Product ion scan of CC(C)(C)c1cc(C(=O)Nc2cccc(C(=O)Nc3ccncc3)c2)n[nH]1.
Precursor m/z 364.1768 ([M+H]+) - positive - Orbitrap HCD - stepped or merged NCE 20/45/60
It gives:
strong (>30%): 96.0442 169.0972 270.1239 364.1763
medium (5-30%): 57.0698 120.0444 151.0866 186.0662 214.0975 242.1289
weak (<5%): 159.0553 227.1057
